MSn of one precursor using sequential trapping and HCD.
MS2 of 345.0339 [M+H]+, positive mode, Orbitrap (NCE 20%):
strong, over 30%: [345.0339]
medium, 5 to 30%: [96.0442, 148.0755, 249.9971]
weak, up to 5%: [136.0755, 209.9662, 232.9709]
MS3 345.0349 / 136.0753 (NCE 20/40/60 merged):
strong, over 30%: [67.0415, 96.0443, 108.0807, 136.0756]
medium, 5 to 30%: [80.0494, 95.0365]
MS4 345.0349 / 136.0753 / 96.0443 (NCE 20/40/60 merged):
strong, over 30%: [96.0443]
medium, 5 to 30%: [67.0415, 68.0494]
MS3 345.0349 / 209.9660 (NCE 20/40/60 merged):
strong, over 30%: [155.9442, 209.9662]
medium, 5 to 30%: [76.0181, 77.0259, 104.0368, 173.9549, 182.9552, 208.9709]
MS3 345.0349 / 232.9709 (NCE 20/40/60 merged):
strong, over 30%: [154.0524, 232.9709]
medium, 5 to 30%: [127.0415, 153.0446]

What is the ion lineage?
C15H14BrN4O+, minus C7H4BrN3 gives C8H10NO+, minus C3H4 gives C5H6NO+
C15H14BrN4O+, minus C8H9NO gives C7H5BrN3+
C15H14BrN4O+, minus C5H8N2O gives C10H6BrN2+
Molecular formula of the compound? C15H13BrN4O
What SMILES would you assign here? N#Cc1cc(Br)cnc1N1CC(COc2cccnc2)C1
Substance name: 5-bromo-2-{3-[(pyridin-3-yloxy)methyl]azetidin-1-yl}pyridine-3-carbonitrile
